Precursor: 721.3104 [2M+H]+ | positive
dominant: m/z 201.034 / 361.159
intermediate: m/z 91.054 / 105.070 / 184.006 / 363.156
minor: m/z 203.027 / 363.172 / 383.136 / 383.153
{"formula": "C19H24N2O3S", "fragments": "184.006 C7H6NO3S+; 105.070 C8H9+; 91.054 C7H7+", "rdbe": "9", "smiles": "CC(C)C(CNS(=O)(=O)c1cccc(C(N)=O)c1)Cc1ccccc1", "name": "3-[(2-benzyl-3-methylbutyl)sulfamoyl]benzamide", "instrument": "Bruker timsTOF Pro 2", "collision_energy": "20/40/60 eV combined", "ccs": "260.5"}
